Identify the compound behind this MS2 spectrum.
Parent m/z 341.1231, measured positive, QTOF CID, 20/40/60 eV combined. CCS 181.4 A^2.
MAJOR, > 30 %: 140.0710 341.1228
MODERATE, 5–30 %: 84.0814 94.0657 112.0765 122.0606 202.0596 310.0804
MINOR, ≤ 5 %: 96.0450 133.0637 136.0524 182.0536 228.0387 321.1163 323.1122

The [M+H]+ assignment implies a neutral mass of 341.1231 - 1.0073 = 340.1158 Da.
Formula: C15H15F3N4O2, +3.3 ppm, RDBE 9 (one of 76 candidates at 10 ppm).
Candidate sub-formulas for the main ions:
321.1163 C15H15F2N4O2+, loss of hydrogen fluoride (FH)
310.0804 C14H11F3N3O2+, loss of methylamine (CH5N)
202.0596 C8H7F3N3+, loss of C7H9NO2
140.0710 C7H10NO2+, loss of C8H6F3N3
112.0765 C6H10NO+, loss of C9H6F3N3O
84.0814 C5H10N+, loss of C10H6F3N3O2; tetrahydropyridinium (piperidine type)
These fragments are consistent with 1-methyl-2-oxo-N-[4-(trifluoromethyl)-1H-indazol-6-yl]piperidine-4-carboxamide, C15H15F3N4O2 (CN1CCC(C(=O)Nc2cc(C(F)(F)F)c3cn[nH]c3c2)CC1=O).
